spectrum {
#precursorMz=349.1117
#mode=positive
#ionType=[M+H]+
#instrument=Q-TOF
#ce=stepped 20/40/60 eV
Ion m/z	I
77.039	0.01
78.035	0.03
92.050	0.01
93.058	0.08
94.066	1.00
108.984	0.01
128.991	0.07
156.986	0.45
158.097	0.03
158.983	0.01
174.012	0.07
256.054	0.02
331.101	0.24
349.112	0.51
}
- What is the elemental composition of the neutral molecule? C18H18ClFN2O2
- Annotate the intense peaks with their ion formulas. 331.101 C18H17ClFN2O+; 156.986 C7H3ClFO+; 128.991 C6H3ClF+; 94.066 C6H8N+; 93.058 C6H7N+
- Neutral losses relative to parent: H2O (water) to 331.101
- What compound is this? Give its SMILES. O=C(c1ccc(F)cc1Cl)N1CCC(O)(Cc2ccncc2)CC1
